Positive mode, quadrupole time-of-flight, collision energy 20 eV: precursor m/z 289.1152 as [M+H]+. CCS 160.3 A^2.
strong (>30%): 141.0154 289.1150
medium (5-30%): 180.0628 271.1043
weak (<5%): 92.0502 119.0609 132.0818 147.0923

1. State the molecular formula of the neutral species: C16H14F2N2O
2. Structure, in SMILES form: O=C(c1cc(F)ccc1F)N(Cc1ccccn1)C1CC1
